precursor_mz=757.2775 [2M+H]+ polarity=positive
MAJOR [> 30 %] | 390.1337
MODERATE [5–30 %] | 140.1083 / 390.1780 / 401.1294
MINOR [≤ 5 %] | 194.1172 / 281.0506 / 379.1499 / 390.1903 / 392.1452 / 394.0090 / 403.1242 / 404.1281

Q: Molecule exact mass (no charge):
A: 378.1346
Q: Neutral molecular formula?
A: C19H23ClN2O4
Q: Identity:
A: 3-{1-[1-(4-chlorophenyl)-2-oxopyrrolidine-3-carbonyl]piperidin-3-yl}propanoic acid
Q: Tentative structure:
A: O=C(O)CCC1CCCN(C(=O)C2CCN(c3ccc(Cl)cc3)C2=O)C1
Q: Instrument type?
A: Bruker timsTOF Pro 2
Q: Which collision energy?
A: 60 eV
Q: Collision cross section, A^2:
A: 253.2
